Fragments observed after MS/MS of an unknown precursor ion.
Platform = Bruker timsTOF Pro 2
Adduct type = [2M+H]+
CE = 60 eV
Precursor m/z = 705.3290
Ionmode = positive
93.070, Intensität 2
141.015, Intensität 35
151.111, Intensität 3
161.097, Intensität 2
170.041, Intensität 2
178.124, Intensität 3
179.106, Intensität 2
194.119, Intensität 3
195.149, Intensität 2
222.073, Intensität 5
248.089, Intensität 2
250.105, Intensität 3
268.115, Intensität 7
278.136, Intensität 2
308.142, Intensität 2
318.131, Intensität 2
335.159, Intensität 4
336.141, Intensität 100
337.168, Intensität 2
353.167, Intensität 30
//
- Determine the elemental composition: C18H22F2N2O3
- Identity: (2R,3R)-2-{[1-(2,5-difluorobenzoyl)piperidin-4-yl]methyl}oxolane-3-carboxamide
- Putative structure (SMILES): NC(=O)C1CCOC1CC1CCN(C(=O)c2cc(F)ccc2F)CC1
